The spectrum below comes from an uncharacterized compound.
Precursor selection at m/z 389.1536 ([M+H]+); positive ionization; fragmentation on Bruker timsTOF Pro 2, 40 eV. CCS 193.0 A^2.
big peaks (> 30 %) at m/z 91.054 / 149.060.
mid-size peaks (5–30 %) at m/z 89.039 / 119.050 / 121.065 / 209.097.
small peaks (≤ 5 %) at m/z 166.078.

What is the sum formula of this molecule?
C20H24N2O4S
Give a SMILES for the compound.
COCc1cccc(C(=O)N2CCN(S(=O)(=O)Cc3ccccc3)CC2)c1
